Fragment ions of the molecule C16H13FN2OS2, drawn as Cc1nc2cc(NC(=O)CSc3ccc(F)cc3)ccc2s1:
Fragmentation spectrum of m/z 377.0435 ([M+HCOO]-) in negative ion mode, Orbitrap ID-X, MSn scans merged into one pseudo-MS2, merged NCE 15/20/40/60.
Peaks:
peak 95.0301 0.50 C6H4F-
peak 127.0022 1.00 C6H4FS-
peak 139.0023 0.02 C7H4FS-
peak 140.0099 0.03 C7H5FS-
peak 141.0178 0.58 C7H6FS-
peak 163.0333 0.14 C8H7N2S-
peak 166.9971 0.64 C8H4FOS-
peak 179.9946 0.03
peak 189.0125 0.15 C9H5N2OS-
peak 194.0102 0.09
peak 219.9894 0.05 C10H6NOS2-
peak 331.0379 0.90 C16H12FN2OS2-
